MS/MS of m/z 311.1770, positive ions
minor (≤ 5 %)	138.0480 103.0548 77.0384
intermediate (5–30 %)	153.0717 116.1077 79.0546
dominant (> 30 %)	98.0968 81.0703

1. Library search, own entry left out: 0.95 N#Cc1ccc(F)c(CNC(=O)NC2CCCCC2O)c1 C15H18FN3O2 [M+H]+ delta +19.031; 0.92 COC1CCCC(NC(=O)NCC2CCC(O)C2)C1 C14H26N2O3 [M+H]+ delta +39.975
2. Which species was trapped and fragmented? [M+H]+
3. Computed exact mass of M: 310.1693
4. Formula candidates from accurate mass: C16H23FN2O3 (+1.5 ppm), C16H23F5 (-7.3 ppm), C14H22F4N2O (+9.3 ppm); 25 CHNOPSFCl formulas within 10 ppm
5. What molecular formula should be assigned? C16H23FN2O3
6. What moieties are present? alcohol, methoxy, urea, benzene ring, aryl fluoride
7. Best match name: 3-[2-(4-fluoro-3-methoxyphenyl)ethyl]-1-(2-hydroxycyclohexyl)urea
8. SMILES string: COc1cc(CCNC(=O)NC2CCCCC2O)ccc1F
9. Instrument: Bruker timsTOF Pro 2
10. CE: 40 eV
11. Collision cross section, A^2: 165.1
